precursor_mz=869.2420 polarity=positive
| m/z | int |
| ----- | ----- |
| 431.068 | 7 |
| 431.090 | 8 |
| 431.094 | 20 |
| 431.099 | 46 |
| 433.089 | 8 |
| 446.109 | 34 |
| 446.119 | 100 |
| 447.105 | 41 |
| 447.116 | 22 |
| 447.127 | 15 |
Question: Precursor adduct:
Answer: [2M+Na]+
Question: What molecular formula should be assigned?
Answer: C22H21N3O4S
Question: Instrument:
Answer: Bruker timsTOF Pro 2
Question: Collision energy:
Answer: 60 eV
Question: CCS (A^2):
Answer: 271.5
